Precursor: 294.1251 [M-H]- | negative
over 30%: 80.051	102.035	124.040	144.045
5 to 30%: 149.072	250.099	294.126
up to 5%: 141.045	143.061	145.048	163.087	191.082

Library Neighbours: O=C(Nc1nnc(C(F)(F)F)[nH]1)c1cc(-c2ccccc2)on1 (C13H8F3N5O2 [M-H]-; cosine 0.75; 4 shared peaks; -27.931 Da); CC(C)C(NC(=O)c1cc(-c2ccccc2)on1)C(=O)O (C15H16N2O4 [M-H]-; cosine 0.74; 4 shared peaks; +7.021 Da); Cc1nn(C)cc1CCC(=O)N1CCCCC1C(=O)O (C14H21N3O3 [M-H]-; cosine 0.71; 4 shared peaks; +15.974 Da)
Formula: C17H17N3O2
Fragments: 250.099 C15H12N3O-; 149.072 C8H9N2O-; 144.045 C9H6NO-; 102.035 C7H4N-; 80.051 C5H6N-
Groups: amide, nitrile, benzene ring, morpholine
Name: 3-[4-(3-methyl-1H-pyrrole-2-carbonyl)morpholin-2-yl]benzonitrile
Smiles: Cc1cc[nH]c1C(=O)N1CCOC(c2cccc(C#N)c2)C1
Instrument: Bruker timsTOF Pro 2
Collision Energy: 20/40/60 eV combined
Ccs: 172.1
